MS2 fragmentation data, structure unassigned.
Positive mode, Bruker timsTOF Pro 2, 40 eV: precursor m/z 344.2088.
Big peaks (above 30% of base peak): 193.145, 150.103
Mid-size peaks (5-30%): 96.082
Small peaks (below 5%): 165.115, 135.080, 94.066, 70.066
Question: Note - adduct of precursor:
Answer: [M+H]+
Question: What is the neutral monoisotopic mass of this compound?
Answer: 343.2008
Question: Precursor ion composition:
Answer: C18H26N5O2+
Question: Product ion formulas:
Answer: 193.145 C10H17N4+; 150.103 C8H12N3+; 96.082 C6H10N+
Question: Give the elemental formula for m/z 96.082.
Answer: C6H10N+
Question: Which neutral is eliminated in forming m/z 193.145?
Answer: C8H9NO2
Question: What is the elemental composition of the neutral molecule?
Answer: C18H25N5O2
Question: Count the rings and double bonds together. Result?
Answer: 9
Question: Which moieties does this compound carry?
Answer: amide, methoxy, tertiary amine, benzene ring, piperidine
Question: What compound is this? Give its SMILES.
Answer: CCc1nc(C2CCN(CC(=O)Nc3ccc(OC)cc3)CC2)n[nH]1
